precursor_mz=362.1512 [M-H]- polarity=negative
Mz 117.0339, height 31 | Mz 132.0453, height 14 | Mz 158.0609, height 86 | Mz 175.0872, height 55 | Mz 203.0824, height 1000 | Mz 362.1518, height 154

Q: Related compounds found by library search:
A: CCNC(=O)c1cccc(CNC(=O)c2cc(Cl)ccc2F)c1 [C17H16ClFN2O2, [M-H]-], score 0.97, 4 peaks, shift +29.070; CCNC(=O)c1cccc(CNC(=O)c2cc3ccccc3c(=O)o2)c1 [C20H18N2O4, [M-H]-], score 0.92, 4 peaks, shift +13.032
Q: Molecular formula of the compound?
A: C21H21N3O3
Q: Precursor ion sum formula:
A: C21H20N3O3-
Q: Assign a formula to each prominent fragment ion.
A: 203.0824 C11H11N2O2-, 175.0872 C10H11N2O-, 158.0609 C10H8NO-, 117.0339 C8H5O-
Q: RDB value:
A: 13
Q: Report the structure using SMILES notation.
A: CCNC(=O)c1cccc(CNC(=O)c2oc(-c3ccccc3)nc2C)c1
Q: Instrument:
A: Bruker timsTOF Pro 2
Q: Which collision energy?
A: 20 eV
Q: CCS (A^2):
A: 196.9
